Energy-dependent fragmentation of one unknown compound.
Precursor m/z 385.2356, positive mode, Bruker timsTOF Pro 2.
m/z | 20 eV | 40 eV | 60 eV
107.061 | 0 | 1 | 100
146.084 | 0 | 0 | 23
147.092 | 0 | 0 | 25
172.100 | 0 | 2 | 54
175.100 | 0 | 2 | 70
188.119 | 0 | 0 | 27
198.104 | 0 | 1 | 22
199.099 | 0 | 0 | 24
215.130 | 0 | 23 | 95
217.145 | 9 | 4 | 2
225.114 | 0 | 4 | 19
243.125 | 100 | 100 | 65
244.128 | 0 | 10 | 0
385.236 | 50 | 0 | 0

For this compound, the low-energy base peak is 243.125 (C13H15N4O+) and the high-energy base peak is 107.061 (C6H7N2+).
What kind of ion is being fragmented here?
[M+H]+
Which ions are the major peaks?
243.125 C13H15N4O+; 225.114 C13H13N4+; 215.130 C12H15N4+; 199.099 C11H11N4+; 198.104 C12H12N3+; 188.119 C11H14N3+; 175.100 C9H11N4+; 107.061 C6H7N2+
State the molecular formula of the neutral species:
C20H28N6O2
Putative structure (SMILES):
Cc1cc(C)nc(-n2cc(C(=O)N3CCCC(CC(N)=O)C3)c(C(C)C)n2)n1
